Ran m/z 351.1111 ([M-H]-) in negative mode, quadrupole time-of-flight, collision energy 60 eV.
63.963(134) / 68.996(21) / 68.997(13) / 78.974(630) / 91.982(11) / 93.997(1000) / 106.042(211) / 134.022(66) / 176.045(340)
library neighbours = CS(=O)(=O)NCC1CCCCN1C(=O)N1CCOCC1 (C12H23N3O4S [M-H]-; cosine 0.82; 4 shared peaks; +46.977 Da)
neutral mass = 352.1181
formula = C13H19F3N4O2S
fragments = 176.045 C6H5F3N3-; 93.997 CH4NO2S-; 78.974 HNO2S-
smiles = Cc1cc(C(F)(F)F)nc(N2CCC(CNS(C)(=O)=O)CC2)n1
